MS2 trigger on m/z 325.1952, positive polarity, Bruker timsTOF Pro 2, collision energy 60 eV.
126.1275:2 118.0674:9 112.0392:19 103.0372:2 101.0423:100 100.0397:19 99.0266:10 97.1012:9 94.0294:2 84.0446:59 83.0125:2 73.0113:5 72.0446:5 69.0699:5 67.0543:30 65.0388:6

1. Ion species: [M+H]+
2. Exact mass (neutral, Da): 324.1871
3. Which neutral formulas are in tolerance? C25H24 (+0.4 ppm), C17H28N2O2S (+2.4 ppm), C14H27ClF2N4 (-4.0 ppm), C13H28N2O7 (-5.3 ppm), C15H27F3N2S (+9.9 ppm); 27 CHNOPSFCl formulas within 10 ppm
4. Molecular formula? C17H28N2O2S
5. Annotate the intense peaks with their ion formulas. 101.0423 C5H9S+, 84.0446 C4H6NO+, 67.0543 C5H7+
6. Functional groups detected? amide; lactam; thioether
7. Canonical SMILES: C1CCCC(N2CC(C(=O)NC3CCSCC3)CC2=O)CC1
